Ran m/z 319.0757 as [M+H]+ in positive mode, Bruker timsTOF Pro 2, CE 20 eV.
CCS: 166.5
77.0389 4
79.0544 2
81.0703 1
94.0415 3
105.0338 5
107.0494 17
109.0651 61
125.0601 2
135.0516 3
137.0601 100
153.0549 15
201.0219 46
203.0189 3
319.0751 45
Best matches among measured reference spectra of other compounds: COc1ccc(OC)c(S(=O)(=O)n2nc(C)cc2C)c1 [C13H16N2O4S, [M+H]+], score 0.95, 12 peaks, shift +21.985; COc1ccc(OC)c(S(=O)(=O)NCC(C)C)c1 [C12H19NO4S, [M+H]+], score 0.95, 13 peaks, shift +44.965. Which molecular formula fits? C15H14N2O4S. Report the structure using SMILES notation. n1cn(S(=O)(=O)c2cc(OC)ccc2OC)c2ccccc12.
